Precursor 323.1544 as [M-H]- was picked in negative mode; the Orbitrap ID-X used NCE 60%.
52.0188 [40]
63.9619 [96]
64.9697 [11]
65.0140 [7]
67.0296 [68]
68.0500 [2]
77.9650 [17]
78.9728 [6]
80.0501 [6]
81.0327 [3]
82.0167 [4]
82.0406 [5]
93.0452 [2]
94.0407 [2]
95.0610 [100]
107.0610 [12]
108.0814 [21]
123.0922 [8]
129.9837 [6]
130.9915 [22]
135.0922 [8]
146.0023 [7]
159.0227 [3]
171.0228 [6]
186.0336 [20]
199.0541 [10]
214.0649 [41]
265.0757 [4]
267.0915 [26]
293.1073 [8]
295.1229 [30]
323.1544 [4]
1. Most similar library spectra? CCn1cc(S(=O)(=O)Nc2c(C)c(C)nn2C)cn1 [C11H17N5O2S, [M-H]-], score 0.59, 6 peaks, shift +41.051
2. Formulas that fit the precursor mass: C13H26FN2O4P (+0.8 ppm), C15H24N4O2S (-1.0 ppm), C16H25N2O3P (+4.3 ppm); 14 CHNOPSFCl formulas within 5 ppm
3. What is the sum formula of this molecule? C15H24N4O2S
4. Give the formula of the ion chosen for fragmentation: C15H23N4O2S-
5. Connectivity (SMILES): O=S(=O)(NC1CCNC12CCC2)c1ccnn1CC1CCC1
